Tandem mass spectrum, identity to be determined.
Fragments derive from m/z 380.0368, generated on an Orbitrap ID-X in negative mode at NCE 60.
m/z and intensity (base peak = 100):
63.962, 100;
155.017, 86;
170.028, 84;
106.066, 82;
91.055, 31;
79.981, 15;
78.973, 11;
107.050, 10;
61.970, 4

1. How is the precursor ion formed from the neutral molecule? [M-H]-
2. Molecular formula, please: C17H16ClNO5S
3. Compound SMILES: Cc1ccc(S(=O)(=O)NCC(=O)OCC(=O)c2ccccc2Cl)cc1
4. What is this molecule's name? 2-(2-chlorophenyl)-2-oxoethyl {[(4-methylphenyl)sulfonyl]amino}acetate
